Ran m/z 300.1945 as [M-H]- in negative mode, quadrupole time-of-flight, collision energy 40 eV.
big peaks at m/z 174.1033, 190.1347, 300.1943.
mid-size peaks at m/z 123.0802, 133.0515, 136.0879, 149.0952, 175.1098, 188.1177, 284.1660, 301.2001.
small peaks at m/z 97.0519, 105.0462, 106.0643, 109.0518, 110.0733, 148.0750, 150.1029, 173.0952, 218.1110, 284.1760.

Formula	C15H23N7
Smiles	CC(C)c1n[nH]c(C2CN(c3ncnn3C)CC2C2CC2)n1
